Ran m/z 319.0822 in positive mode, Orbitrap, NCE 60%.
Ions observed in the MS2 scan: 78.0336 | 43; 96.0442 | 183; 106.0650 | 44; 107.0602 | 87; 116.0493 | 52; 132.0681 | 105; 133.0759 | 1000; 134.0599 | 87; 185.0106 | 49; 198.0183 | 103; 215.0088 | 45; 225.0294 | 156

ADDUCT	[M+H]+
CANDIDATE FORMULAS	C17H18O2S2 (+0.3 ppm), C15H12F2N4S (-0.5 ppm), C10H16ClN6O2P (-3.7 ppm), C17H13ClF2N2 (+4.4 ppm), C14H11FN4O4 (-4.7 ppm); 41 CHNOPSFCl formulas within 5 ppm
FORMULA	C15H12F2N4S
RDBE	11
SMILES	Fc1cc(F)c2nc(NC3CN(c4ccccn4)C3)sc2c1
